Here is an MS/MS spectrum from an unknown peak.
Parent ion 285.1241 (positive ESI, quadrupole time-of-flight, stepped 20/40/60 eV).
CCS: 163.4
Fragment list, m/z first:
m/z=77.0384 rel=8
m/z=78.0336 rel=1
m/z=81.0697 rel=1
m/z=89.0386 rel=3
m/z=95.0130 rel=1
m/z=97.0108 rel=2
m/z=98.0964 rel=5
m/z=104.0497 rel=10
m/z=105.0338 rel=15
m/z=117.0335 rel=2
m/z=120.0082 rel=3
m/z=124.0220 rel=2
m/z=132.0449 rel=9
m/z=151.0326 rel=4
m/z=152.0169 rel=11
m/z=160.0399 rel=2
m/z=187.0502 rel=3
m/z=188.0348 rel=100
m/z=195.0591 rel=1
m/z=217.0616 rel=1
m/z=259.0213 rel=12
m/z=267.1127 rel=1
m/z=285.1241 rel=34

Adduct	[M+H]+
Formula	C16H16N2O3
Smiles	C1CC2CC1CN2C(=O)c1ccc(-c2ccco2)[nH]c1=O
